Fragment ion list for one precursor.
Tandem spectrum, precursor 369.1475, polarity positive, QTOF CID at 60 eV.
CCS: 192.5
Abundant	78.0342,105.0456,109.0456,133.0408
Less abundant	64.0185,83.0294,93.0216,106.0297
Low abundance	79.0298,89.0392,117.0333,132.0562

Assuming [M+H]+, what neutral mass results? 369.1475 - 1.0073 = 368.1402 Da.
Filtering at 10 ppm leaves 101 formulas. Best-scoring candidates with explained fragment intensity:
C13H20F4N6S -1.1 ppm, 100%
C18H17FN6O2 +1.4 ppm, 100%
C15H18F2N6O3 -1.7 ppm, 100%
C18H25FN2OS2 +2.7 ppm, 100%
C13H18ClFN10 +3.7 ppm, 100%
Fragment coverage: C18H17FN6O2 equals C13H20F4N6S. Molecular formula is C18H17FN6O2 (+1.4 ppm, RDBE 13).
Product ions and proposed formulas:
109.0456 C7H6F+, loss of C11H12N6O2; fluorobenzyl
78.0342 C5H4N+, loss of C13H14FN5O2
64.0185 C4H2N+, loss of C14H16FN5O2
Proposed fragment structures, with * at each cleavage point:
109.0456 *Cc1ccc(F)cc1
The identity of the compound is Cn1nnc2cc(C(=O)NC3CCN(Cc4ccc(F)cc4)C3=O)cnc21, formula C18H17FN6O2.
Stereochemistry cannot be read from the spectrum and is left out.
